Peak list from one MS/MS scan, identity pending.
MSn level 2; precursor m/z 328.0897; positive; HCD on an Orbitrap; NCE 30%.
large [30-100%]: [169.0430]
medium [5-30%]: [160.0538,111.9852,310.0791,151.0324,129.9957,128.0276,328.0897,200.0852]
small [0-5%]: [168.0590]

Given [M+H]+, one obtains M = 328.0897 - 1.0073 = 327.0824 Da.
37 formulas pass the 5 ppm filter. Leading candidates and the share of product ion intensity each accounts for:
C12H17N5O2S2 +0.2 ppm, 100%
C10H19FN3O4PS +1.9 ppm, 100%
C9H15F2N5O4S +3.5 ppm, 100%
Result: C12H17N5O2S2 (+0.2 ppm, RDBE 7). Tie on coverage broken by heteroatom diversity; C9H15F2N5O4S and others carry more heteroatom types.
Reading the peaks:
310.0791 C12H16N5OS2+, loss of water (H2O)
200.0852 C8H14N3OS+, loss of C4H4N2OS
169.0430 C7H9N2OS+, loss of C5H9N3OS
160.0538 C5H10N3OS+, loss of C7H8N2OS
151.0324 C7H7N2S+, loss of C5H11N3O2S
128.0276 C4H6N3S+, loss of C8H12N2O2S
111.9852 C4H2NOS+, loss of C8H16N4OS
It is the C12H17N5O2S2 compound drawn as COCCc1nsc(NC(C)CNC(=O)c2ccsn2)n1.
Stereochemical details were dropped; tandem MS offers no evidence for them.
